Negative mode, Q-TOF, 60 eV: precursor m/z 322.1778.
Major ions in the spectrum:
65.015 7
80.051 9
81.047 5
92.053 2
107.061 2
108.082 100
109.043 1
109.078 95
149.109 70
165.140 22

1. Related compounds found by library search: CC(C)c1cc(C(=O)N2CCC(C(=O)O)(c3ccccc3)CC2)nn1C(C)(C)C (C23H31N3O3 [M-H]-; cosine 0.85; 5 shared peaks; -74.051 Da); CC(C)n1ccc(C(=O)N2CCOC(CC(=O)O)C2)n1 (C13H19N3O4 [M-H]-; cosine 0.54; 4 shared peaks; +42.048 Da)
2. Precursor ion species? [M-H]-
3. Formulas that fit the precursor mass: C16H31ClFNS (+0.3 ppm), C16H25N3O4 (+1.8 ppm), C19H24F3N (-3.1 ppm); 23 CHNOPSFCl formulas within 10 ppm
4. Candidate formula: C16H25N3O4
5. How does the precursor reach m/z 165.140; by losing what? C6H7NO4
6. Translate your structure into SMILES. CC(C)c1cc(C(=O)N2CCOCC2C(=O)O)nn1C(C)(C)C
7. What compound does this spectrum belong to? 4-[1-tert-butyl-5-(propan-2-yl)-1H-pyrazole-3-carbonyl]morpholine-3-carboxylic acid
